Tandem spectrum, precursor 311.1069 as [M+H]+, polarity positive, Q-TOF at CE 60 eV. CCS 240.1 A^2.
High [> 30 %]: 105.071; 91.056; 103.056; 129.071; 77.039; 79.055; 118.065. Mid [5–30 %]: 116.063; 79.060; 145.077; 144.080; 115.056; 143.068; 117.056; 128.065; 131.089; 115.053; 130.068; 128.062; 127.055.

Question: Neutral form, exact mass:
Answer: 310.0987
Question: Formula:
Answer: C14H18N2O4S
Question: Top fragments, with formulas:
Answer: 116.063 C9H8+; 115.053 C9H7+; 105.071 C8H9+; 103.056 C8H7+; 91.056 C7H7+; 79.055 C6H7+; 77.039 C6H5+
Question: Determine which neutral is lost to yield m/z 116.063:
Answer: C5H11N2O4S
Question: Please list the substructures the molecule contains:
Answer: methoxy; sulfonamide; benzene ring
Question: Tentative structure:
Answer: n1oc(NS(=O)(=O)Cc2ccccc2COC)c(C)c1C
